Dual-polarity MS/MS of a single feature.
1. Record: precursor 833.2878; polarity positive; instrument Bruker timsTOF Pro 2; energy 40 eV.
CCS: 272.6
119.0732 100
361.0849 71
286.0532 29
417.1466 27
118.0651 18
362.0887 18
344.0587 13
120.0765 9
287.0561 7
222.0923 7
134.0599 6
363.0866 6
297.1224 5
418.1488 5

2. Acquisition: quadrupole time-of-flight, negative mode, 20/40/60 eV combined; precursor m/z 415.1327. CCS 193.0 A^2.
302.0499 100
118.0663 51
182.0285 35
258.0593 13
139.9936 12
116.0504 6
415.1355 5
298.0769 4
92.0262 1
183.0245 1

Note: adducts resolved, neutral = 416.1403 from 833.2878 as [2M+H]+; 416.1400 from 415.1327 as [M-H]-.
Q: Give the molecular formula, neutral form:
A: C21H24N2O5S
Q: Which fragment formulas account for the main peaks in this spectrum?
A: from the [M-H]- precursor, 302.0499 C15H12NO4S-; 258.0593 C14H12NO2S-; 182.0285 C8H8NO2S-; 139.9936 C6H4O2S-; 118.0663 C8H8N-
Q: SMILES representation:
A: CC(C)(C)NC(=O)COC(=O)c1cccc(S(=O)(=O)N2CCc3ccccc32)c1
